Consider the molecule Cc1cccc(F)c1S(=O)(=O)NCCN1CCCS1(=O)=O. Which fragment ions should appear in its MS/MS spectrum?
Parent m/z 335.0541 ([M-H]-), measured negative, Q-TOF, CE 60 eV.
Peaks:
# High (above 30% of base peak)
91.981 [CH2NO2S-] / 109.046 [C7H6F-] / 120.013 [C3H6NO2S-]
# Mid (5-30%)
63.962 [O2S-] / 64.970 [HO2S-] / 89.039 [C7H5-] / 96.057 / 116.051 / 173.009 [C7H6FO2S-]
# Low (below 5%)
77.964 [NO2S-] / 120.046 / 155.016
